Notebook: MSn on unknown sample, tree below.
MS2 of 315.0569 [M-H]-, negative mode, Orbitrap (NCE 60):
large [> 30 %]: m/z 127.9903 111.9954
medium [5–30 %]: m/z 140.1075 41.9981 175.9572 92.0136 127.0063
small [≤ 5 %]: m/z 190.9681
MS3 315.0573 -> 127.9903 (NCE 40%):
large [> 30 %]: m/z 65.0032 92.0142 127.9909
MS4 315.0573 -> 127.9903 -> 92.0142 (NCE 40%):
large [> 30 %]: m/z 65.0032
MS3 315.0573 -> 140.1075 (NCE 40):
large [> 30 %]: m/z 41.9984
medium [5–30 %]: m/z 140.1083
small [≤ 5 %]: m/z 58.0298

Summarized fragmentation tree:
C13H16ClN2O3S- -(C5H2ClNO2S)-> C8H14NO-
formula: C13H17ClN2O3S
smiles: CC1(C)CCCC1C(=O)NS(=O)(=O)c1cncc(Cl)c1
